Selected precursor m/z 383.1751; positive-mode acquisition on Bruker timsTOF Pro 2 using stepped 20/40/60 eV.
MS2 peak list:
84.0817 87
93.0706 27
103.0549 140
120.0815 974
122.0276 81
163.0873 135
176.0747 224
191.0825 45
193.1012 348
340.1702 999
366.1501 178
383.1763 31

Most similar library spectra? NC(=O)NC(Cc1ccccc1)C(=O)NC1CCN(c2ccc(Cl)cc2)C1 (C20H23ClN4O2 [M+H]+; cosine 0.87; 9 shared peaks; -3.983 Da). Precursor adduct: [M+H]+. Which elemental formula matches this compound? C17H26N4O4S. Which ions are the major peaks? 366.1501 C17H24N3O4S+, 340.1702 C16H26N3O3S+, 176.0747 C7H14NO2S+, 120.0815 C8H10N+, 103.0549 C8H7+. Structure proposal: CCS(=O)(=O)N1CCC(NC(=O)C(Cc2ccccc2)NC(N)=O)CC1.
